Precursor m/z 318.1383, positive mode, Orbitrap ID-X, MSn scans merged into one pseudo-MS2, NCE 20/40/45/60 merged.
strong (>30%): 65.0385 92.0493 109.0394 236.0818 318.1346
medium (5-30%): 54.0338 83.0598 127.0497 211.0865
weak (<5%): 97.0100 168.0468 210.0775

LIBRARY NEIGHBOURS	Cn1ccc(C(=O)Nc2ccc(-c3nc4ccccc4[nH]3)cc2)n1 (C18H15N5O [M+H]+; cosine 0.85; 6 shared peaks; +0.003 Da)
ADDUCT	[M+H]+
NEUTRAL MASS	317.1310
FORMULA	C15H19N5OS
FRAGMENTS	109.0394 C5H5N2O+, 92.0493 C6H6N+, 83.0598 C4H7N2+, 65.0385 C5H5+, 54.0338 C3H4N+
SMILES	c1nnc(N2CCC(COc3ccc(C4CC4)nn3)CC2)s1
